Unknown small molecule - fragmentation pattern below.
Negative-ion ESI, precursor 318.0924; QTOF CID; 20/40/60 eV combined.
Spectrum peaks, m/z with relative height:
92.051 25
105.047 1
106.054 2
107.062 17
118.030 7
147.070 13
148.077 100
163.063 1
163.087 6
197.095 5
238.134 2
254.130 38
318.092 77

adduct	[M-H]-
neutral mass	319.0991
fragments	148.077 C9H10NO-, 147.070 C9H9NO-, 118.030 C7H4NO-, 107.062 C6H7N2-, 92.051 C6H6N-
formula	C15H17N3O3S
rdbe	9
smiles	c1cc(S(=O)(=O)Nc2ccc(C)cn2)ccc1NC(=O)CC
name	N-{4-[(5-methylpyridin-2-yl)sulfamoyl]phenyl}propanamide
